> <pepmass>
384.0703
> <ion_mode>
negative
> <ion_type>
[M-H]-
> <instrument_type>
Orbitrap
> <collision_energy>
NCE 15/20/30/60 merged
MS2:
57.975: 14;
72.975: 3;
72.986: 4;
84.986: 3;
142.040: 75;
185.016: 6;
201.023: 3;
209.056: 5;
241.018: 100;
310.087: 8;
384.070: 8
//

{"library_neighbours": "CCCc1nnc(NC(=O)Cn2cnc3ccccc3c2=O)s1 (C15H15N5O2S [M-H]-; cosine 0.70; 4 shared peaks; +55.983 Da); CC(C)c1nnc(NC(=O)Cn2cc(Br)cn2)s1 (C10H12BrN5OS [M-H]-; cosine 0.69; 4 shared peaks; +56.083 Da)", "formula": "C16H15N7OS2", "smiles": "CC(C)c1nnc(NC(=O)CSc2nnc3c(n2)[nH]c2ccccc23)s1"}
